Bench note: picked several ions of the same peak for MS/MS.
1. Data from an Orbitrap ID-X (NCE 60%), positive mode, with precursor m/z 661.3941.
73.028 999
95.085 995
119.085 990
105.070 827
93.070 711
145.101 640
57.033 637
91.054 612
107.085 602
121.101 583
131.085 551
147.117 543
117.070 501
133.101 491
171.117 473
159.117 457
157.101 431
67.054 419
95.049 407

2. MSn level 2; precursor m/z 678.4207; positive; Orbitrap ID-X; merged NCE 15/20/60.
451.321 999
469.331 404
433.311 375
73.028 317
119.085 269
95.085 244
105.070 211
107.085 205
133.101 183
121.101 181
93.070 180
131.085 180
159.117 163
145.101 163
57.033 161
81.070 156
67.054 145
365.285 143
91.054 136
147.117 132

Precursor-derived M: 660.3868 from 661.3941 as [M+H]+; 660.3869 from 678.4207 as [M+NH4]+.
- Which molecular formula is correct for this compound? C37H56O10
- Assign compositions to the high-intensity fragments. from the [M+H]+ precursor, 119.085 C9H11+; 105.070 C8H9+; 95.085 C7H11+; 93.070 C7H9+; 73.028 C3H5O2+
- Chemotaxonomic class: Cycloartanols and derivatives
- Predicted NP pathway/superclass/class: Terpenoids > Triterpenoids
- Proposed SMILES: CC(=O)OC1CC23CC24CCC(OC2OCC(O)C(O)C2O)C(C)(C)C4CCC3C2(C)CC3OC4(CC(C)C3C12C)OCC1(C)OC14
